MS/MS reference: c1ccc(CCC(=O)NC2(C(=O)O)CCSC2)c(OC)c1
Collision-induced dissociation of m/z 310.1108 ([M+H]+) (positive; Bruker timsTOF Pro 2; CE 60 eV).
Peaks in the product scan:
77.039 [49], 79.055 [46], 85.011 [76], 87.027 [29], 91.055 [1000], 93.071 [38], 102.038 [36], 103.055 [50], 105.071 [95], 121.065 [160], 135.081 [44]
Ion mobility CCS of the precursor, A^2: 163.5
